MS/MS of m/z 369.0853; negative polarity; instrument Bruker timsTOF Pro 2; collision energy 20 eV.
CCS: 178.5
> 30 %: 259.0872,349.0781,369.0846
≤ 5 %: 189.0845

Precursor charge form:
[M-H]-
Write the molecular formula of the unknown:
C12H17F3N4O4S
Structure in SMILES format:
Cc1onc(N)c1S(=O)(=O)NC1CCN(C(=O)CC(F)(F)F)CC1
